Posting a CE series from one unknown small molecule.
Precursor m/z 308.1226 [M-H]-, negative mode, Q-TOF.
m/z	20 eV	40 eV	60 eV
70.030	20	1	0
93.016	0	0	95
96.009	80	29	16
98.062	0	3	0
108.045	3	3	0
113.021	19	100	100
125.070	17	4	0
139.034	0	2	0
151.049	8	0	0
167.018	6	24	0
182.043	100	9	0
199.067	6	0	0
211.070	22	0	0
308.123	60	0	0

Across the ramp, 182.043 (C9H6F2NO-) is the base peak at the low end and 113.021 (C6H3F2-) at the high end.
{"fragments": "211.070 C10H9F2N2O-, 182.043 C9H6F2NO-, 167.018 C8H3F2NO-, 125.070 C6H9N2O-, 113.021 C6H3F2-, 70.030 C3H4NO-", "formula": "C15H17F2N3O2", "smiles": "CCc1cc(CNC(=O)NC(C)c2ccc(F)c(F)c2)on1"}
